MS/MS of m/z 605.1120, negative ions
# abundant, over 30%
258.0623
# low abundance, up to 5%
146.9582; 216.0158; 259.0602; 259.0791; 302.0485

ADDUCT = [2M-H]-
FORMULA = C12H17NO4S2
SMILES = CC(C)N(CC1CC1)S(=O)(=O)c1csc(C(=O)O)c1
NAME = 4-[(cyclopropylmethyl)(propan-2-yl)sulfamoyl]thiophene-2-carboxylic acid
INSTRUMENT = Bruker timsTOF Pro 2
COLLISION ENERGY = 40 eV
CCS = 230.0
